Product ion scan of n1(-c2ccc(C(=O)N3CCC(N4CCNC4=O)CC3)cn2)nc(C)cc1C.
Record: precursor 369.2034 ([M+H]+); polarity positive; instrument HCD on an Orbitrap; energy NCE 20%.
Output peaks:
152.118 ... 55
179.118 ... 33
200.082 ... 999
223.105 ... 296
369.202 ... 816
